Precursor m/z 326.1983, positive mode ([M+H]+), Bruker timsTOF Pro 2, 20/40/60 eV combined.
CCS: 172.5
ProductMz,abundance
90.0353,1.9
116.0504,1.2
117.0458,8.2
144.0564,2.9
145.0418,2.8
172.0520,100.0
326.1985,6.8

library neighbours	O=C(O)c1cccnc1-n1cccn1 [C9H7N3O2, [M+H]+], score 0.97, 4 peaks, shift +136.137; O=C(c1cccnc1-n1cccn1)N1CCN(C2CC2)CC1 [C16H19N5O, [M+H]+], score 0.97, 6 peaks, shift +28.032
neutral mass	325.1903
candidate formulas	C18H23N5O (+2.3 ppm), C18H31NS2 (+3.8 ppm), C15H33ClNO2P (-8.4 ppm), C16H33Cl2NO (-8.9 ppm); 21 CHNOPSFCl formulas within 10 ppm
formula	C18H23N5O
groups	amide, tertiary amine, pyridine, piperazine, pyrazole
smiles	O=C(c1cccnc1-n1cccn1)N1CCN(C2CCCC2)CC1
